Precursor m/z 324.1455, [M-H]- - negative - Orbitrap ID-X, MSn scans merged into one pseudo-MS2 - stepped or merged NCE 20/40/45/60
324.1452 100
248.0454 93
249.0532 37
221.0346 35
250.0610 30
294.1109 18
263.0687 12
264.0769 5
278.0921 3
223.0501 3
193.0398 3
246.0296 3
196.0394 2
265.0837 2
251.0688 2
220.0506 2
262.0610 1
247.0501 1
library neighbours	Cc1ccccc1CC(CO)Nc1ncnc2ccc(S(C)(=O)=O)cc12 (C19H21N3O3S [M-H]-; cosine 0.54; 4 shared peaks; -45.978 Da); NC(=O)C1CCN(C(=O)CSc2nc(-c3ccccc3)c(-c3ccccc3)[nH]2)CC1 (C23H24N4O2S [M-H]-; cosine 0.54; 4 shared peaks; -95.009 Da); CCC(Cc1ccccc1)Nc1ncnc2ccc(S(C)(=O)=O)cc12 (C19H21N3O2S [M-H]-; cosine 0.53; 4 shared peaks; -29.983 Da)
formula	C17H19N5O2
class	Organoheterocyclic compounds > Isoquinolines and derivatives > Isoquinoline quinones
smiles	NCCNc1ccc(NCCN)c2c1C(=O)c1ccncc1C2=O
name	Pixantrone
